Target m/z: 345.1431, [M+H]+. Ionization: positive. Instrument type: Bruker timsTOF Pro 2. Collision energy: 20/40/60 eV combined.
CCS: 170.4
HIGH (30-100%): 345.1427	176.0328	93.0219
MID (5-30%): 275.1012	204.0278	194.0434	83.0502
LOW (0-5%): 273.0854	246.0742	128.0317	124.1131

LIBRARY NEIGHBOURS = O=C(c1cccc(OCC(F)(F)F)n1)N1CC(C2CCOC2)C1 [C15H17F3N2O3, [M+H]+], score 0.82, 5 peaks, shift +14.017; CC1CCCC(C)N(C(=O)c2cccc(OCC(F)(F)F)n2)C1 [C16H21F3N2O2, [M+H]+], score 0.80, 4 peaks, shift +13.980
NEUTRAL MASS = 344.1348
FORMULA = C16H19F3N2O3
FRAGMENTS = 275.1012 C12H14F3N2O2+; 204.0278 C8H5F3NO2+; 176.0328 C7H5F3NO+; 83.0502 C5H7O+
GROUPS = amide, pyridine, trifluoromethyl
SMILES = O=C(c1cccc(OCC(F)(F)F)n1)N(CC1CCOC1)C1CC1
NAME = N-cyclopropyl-N-[(oxolan-3-yl)methyl]-6-(2,2,2-trifluoroethoxy)pyridine-2-carboxamide
